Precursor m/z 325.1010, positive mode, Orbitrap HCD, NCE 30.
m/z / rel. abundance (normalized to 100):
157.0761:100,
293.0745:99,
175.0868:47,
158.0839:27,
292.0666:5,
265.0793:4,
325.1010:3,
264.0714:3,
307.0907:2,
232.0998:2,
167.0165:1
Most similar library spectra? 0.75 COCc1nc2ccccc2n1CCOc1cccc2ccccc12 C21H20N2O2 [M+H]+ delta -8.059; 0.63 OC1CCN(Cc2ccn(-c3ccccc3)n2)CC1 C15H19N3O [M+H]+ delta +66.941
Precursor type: [M+H]+
State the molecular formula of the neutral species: C18H16N2O2S
Assign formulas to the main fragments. 293.0745 C17H13N2OS+, 292.0666 C17H12N2OS+, 265.0793 C16H13N2S+, 158.0839 C10H10N2+, 157.0761 C10H9N2+
Which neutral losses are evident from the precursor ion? CH4O (methanol) to 293.0745
How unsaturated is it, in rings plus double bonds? 12
Which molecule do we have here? methyl 2-{[(3-methylquinoxalin-2-yl)methyl]sulfanyl}benzoate
Annotated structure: COC(=O)c1ccccc1SCc1nc2ccccc2nc1C
